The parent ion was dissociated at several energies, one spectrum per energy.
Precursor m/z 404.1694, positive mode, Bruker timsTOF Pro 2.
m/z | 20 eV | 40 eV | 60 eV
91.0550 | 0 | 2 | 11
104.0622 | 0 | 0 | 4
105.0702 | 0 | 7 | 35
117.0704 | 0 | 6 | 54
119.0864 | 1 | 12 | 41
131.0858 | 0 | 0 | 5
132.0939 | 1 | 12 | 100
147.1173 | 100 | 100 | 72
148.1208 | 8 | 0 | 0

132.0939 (C10H12+) becomes the base peak at high energy, while 147.1173 (C11H15+) holds that role at low energy.
adduct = [M+H]+
formula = C22H26FNO3S
name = N-[(4-tert-butylphenyl)methyl]-N-(1,1-dioxo-1lambda6-thiolan-3-yl)-2-fluorobenzamide
smiles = CC(C)(C)c1ccc(CN(C(=O)c2ccccc2F)C2CCS(=O)(=O)C2)cc1
